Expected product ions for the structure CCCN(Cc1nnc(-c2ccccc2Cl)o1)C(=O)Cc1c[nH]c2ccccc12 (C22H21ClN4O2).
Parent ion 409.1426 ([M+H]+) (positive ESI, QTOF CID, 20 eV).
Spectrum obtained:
-----
252.091 <100> C12H15ClN3O+
130.066 <49> C9H8N+
181.017 <12> C8H6ClN2O+
409.144 <8> C22H22ClN4O2+
72.081 <6> C4H10N+
158.061 <2> C10H8NO+
-----
CCS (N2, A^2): 194.3
